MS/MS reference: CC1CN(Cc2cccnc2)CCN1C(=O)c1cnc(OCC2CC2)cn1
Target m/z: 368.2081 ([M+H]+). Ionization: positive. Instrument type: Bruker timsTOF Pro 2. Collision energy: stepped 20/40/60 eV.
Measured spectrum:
strong (>30%): 94.066 [C6H8N+] 275.151 [C14H19N4O2+] 368.209 [C20H26N5O2+]
medium (5-30%): 92.051 [C6H6N+] 95.025 [C4H3N2O+] 98.085 [C5H10N2+] 123.020 [C5H3N2O2+] 148.113 [C10H14N+] 166.062 [C7H8N3O2+] 177.067 [C9H9N2O2+] 221.104 [C10H13N4O2+] 314.163 [C16H20N5O2+]
CCS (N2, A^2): 194.7
